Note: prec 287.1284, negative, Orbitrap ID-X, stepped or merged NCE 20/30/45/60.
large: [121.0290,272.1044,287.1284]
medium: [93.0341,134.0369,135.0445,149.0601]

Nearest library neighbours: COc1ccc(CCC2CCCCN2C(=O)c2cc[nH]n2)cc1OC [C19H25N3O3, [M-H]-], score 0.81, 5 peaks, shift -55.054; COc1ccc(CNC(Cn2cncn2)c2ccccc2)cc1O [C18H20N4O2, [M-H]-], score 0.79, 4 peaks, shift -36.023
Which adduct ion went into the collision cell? [M-H]-
Which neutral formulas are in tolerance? C17H20O4 (-1.7 ppm), C8H19F3N6S (+4.4 ppm), C8H14F2N10 (-4.9 ppm); 15 CHNOPSFCl formulas within 5 ppm
Molecular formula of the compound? C17H20O4
Fragmentation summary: 272.1044 C16H16O4-; 135.0445 C8H7O2-; 134.0369 C8H6O2-; 121.0290 C7H5O2-; 93.0341 C6H5O-
Canonical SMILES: COc1ccc(CCC(O)c2cccc(O)c2)cc1OC
What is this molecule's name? (R)-3-(3-(3,4-DIMETHOXYPHENYL)-1-HYDROXYPROPYL)PHENOL
